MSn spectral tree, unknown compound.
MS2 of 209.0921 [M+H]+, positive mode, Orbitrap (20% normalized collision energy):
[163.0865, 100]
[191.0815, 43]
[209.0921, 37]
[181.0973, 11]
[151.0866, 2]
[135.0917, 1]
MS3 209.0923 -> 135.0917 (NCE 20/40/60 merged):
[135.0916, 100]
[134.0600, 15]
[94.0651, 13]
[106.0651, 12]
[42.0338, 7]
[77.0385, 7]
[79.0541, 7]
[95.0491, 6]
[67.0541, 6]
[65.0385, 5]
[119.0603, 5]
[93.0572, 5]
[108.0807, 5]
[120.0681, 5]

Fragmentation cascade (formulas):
C10H13N2O3+ -(C2H2O3)-> C8H11N2+
Composition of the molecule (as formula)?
C10H12N2O3
Structure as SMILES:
O=C(O)Cn1ncc2c(c1=O)CCCC2
